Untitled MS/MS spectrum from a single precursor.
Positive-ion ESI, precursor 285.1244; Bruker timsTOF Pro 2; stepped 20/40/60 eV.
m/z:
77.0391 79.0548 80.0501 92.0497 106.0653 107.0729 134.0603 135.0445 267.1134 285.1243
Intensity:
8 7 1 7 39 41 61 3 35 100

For [M+H]+ the neutral molecule weighs 285.1244 - 1.0073 = 284.1171.
At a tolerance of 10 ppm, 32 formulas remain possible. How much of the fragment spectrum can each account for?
C9H16N8OS +1.2 ppm, 98%
C16H16N2O3 +3.6 ppm, 100%
C11H17ClN6O +6.6 ppm, 100%
C10H17N6O2P +7.3 ppm, 100%
Fragment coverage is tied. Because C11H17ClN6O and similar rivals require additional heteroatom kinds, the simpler C16H16N2O3 is chosen (+3.6 ppm; RDBE 10).
So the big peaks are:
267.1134 C16H15N2O2+, loss of water (H2O)
134.0603 C8H8NO+, loss of C8H9NO2
107.0729 C7H9N+, loss of C9H8NO3
106.0653 C7H8N+, loss of C9H9NO3
92.0497 C6H6N+, loss of C10H11NO3
79.0548 C6H7+, loss of C10H10N2O3
77.0391 C6H5+, loss of C10H12N2O3; phenyl
Parts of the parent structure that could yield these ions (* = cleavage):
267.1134 *C(=O)c1ccc(NC(=O)Cc2ccc(C)nc2)cc1C
134.0603 *C(=O)Cc1ccc(C)nc1
107.0729 *Cc1ccc(C)nc1
106.0653 *Cc1ccc(C)nc1
So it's Cc1ccc(CC(=O)Nc2ccc(C(=O)O)c(C)c2)cn1, which fits C16H16N2O3.
